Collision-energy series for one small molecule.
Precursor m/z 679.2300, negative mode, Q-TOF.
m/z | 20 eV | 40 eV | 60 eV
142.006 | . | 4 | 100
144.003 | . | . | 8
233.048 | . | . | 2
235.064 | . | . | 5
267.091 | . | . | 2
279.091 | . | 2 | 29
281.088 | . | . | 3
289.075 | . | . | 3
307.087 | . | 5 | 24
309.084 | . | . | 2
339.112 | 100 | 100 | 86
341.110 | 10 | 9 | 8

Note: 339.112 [C16H20ClN2O4-] is the top peak at low CE, replaced by 142.006 [C6H5ClNO-] once the energy is high.
Question: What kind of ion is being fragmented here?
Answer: [2M-H]-
Question: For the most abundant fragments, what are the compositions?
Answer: 339.112 C16H20ClN2O4-; 279.091 C14H16ClN2O2-; 142.006 C6H5ClNO-
Question: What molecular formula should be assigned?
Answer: C16H21ClN2O4
Question: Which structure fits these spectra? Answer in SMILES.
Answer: COC(=O)C(C)N1CCC(C(=O)Nc2cc(Cl)ccc2O)CC1
